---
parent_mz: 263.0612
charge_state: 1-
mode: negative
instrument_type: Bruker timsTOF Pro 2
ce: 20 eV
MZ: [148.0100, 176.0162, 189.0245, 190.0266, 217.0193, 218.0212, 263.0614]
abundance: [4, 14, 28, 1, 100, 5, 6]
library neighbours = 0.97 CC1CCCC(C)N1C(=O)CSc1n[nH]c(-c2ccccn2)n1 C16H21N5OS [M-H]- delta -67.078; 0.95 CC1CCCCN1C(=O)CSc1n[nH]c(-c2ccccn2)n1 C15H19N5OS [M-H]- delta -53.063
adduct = [M-H]-
neutral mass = 264.0681
formula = C11H12N4O2S
fragments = 217.0193 C9H5N4OS-; 189.0245 C8H5N4S-
neutral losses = C2H6O (ethanol) to 217.0193
smiles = CCOC(=O)CSc1n[nH]c(-c2cccnc2)n1
